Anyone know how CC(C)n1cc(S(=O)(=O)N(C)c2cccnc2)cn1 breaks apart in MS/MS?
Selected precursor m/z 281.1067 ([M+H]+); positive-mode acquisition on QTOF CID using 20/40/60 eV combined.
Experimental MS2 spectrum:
m/z 107.061 intensidad 100 "C6H7N2+", m/z 281.107 intensidad 59 "C12H17N4O2S+", m/z 79.042 intensidad 15 "C5H5N+", m/z 80.049 intensidad 5 "C5H6N+", m/z 239.060 intensidad 2 "C9H11N4O2S+"
